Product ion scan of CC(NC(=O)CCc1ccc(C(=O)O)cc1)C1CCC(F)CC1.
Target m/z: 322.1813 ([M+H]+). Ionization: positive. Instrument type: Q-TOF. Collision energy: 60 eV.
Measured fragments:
103.0547 100 C8H7+
131.0498 93
107.0497 79
105.0704 75 C8H9+
135.0447 73
77.0393 43
91.0548 39 C7H7+
79.0545 32 C6H7+
CCS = 181.1
